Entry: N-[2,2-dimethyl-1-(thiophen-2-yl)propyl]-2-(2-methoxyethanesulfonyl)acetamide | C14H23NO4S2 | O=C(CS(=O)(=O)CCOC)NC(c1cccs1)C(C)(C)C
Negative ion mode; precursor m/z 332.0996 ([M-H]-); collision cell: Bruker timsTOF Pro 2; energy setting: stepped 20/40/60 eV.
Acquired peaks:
|| M/Z || Abundance || label ||
|| 63.9634 || 0.19 || O2S- ||
|| 78.9870 || 0.96 || CH3O2S- ||
|| 105.0021 || 0.42 || C3H5O2S- ||
|| 137.0278 || 0.33 || C4H9O3S- ||
|| 210.0925 || 0.03 ||  ||
|| 210.0967 || 0.03 || C11H16NOS- ||
|| 300.0705 || 0.03 ||  ||
|| 332.1000 || 1.00 || C14H22NO4S2- ||
CCS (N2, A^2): 176.0
